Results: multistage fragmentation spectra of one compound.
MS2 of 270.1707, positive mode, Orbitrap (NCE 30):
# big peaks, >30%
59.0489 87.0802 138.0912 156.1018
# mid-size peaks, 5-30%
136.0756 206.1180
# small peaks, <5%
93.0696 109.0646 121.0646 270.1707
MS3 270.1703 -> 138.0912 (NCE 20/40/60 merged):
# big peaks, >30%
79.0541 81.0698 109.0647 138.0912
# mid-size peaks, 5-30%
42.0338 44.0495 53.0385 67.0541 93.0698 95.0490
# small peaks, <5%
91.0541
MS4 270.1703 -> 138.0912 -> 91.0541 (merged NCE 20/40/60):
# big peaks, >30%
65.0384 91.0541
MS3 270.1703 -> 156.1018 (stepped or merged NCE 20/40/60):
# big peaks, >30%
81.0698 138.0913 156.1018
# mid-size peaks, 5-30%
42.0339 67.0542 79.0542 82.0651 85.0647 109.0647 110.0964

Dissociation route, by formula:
C14H24NO4+ -(C6H12O3)-> C8H12NO+ -(CH5NO)-> C7H7+
C14H24NO4+ -(C6H10O2)-> C8H14NO2+
adduct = [M+H]+
formula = C14H23NO4
smiles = CCOC(CC)C(=O)N1CCC2(CC1)CC2C(=O)O
